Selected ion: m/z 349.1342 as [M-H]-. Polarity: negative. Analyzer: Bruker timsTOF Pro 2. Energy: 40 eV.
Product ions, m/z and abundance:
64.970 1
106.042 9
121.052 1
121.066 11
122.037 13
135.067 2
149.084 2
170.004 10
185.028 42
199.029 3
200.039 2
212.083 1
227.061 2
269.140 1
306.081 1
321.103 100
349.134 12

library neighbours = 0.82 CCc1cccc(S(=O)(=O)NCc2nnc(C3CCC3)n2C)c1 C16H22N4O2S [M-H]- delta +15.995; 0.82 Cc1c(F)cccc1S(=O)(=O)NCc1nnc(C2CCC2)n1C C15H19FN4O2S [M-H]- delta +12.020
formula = C16H22N4O3S
precursor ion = C16H21N4O3S-
fragments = 321.103 C14H17N4O3S-, 199.029 C6H7N4O2S-, 185.028 C8H9O3S-, 170.004 C5H4N3O2S-, 121.066 C8H9O-, 106.042 C5H4N3-
smiles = c1cc(OC)cc(C)c1S(=O)(=O)NCc1nnc(C2CCC2)n1C
name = N-[(5-cyclobutyl-4-methyl-4H-1,2,4-triazol-3-yl)methyl]-4-methoxy-2-methylbenzene-1-sulfonamide
